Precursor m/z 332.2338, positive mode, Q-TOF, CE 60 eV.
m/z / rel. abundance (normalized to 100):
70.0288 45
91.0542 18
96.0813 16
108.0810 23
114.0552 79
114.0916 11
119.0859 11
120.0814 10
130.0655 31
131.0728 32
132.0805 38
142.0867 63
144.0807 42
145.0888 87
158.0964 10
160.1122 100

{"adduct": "[M+H]+", "formula": "C19H29N3O2", "smiles": "C1CC(Nc2cccc(C)c2)CCN1CCC(=O)N1CCOCC1"}
